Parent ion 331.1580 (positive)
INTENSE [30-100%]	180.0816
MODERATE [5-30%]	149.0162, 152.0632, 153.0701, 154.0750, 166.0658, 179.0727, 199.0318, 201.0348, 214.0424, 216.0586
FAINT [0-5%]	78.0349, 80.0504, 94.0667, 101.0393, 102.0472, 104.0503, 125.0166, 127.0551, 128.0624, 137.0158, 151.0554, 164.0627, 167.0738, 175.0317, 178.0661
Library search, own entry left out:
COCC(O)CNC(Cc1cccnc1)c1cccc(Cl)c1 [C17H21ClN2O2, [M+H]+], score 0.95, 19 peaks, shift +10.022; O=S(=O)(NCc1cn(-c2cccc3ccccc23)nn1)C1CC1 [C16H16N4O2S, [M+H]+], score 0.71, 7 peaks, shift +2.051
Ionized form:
[M+H]+
Candidate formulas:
C19H23ClN2O (+2.5 ppm), C14H28F2O2S2 (+2.6 ppm), C11H24F2N4O3S (-9.1 ppm); 49 CHNOPSFCl formulas within 10 ppm
Assigned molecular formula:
C19H23ClN2O
MS2 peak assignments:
216.0586 C13H11ClN+; 214.0424 C13H9ClN+; 199.0318 C13H8Cl+; 180.0816 C13H10N+; 149.0162 C9H6Cl+
Rings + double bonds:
9
SMILES:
Clc1cccc(C(Cc2cccnc2)NCC2CCOCC2)c1
Instrument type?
Bruker timsTOF Pro 2
Collision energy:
60 eV
Collision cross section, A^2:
177.7
